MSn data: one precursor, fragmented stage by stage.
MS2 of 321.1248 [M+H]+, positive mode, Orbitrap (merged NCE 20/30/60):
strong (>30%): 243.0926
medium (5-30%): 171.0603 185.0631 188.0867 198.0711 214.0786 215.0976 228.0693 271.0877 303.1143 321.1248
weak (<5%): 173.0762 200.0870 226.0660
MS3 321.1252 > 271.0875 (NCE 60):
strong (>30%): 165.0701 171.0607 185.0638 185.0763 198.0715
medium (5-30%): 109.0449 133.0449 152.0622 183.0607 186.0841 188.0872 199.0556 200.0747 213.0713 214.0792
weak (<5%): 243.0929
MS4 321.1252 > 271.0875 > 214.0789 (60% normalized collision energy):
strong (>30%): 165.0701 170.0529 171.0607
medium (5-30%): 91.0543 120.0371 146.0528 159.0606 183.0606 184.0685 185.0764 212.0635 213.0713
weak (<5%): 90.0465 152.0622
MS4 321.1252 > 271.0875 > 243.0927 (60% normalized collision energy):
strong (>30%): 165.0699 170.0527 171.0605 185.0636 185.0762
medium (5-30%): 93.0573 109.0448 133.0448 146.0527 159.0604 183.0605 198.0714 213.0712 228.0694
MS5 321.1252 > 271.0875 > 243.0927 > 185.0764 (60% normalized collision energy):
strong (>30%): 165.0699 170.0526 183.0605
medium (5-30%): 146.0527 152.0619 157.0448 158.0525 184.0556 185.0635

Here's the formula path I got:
C16H18FN2O4+ -(CH6O2)-> C15H12FN2O2+ -(CO)-> C14H12FN2O+ -(CH2N2O)-> C13H10F+
1. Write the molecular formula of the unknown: C16H17FN2O4
2. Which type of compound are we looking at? Benzene and substituted derivatives / Halobenzenes
3. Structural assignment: COC(=O)C1C(c2cccc(F)c2)c2c([nH][nH]c2=O)CC1(C)O
4. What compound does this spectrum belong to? methyl 4-(3-fluorophenyl)-3,6-dihydroxy-6-methyl-4,5,6,7-tetrahydro-1H-indazole-5-carboxylate
